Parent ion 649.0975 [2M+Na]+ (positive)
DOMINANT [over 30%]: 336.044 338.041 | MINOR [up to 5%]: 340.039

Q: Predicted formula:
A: C14H16ClNO3S
Q: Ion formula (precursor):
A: C28H32Cl2N2NaO6S2+
Q: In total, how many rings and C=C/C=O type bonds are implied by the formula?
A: 7
Q: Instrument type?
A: Bruker timsTOF Pro 2
Q: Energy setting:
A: 20 eV
Q: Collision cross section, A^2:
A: 243.5
